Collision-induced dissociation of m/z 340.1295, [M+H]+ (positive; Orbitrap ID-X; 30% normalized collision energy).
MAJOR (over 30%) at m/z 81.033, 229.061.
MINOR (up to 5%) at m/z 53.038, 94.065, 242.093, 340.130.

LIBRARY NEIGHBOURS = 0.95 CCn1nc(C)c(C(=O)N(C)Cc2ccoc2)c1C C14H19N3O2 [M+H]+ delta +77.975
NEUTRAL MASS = 339.1219
CANDIDATE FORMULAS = C18H23ClFNS (-0.5 ppm), C18H17N3O4 (+0.9 ppm), C16H19F2N3OS (+1.6 ppm), C10H21N5O6S (+2.9 ppm), C16H22FN3S2 (-5.0 ppm); 30 CHNOPSFCl formulas within 5 ppm
FORMULA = C18H17N3O4
PRECURSOR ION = C18H18N3O4+
FRAGMENTS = 229.061 C12H9N2O3+; 81.033 C5H5O+
SMILES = Cc1c(C(=O)O)cnn1-c1ccc(C(=O)N(C)Cc2ccoc2)cc1
